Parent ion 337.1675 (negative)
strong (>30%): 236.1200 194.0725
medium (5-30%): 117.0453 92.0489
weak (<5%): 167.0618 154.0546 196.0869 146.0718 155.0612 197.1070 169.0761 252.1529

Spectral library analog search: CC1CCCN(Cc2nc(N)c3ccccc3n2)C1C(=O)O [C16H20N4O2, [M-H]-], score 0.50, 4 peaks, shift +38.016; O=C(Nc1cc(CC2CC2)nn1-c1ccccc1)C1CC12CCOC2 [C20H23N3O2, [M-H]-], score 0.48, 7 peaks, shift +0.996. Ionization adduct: [M-H]-. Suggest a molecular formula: C19H22N4O2. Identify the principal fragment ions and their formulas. 236.1200 C15H14N3-; 154.0546 C10H6N2-. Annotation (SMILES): Cc1cc(C(=O)Nc2c(C)c(C(C)(C)C)nn2-c2ccccc2)on1. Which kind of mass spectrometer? Bruker timsTOF Pro 2. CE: 60 eV. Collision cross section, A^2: 191.2.
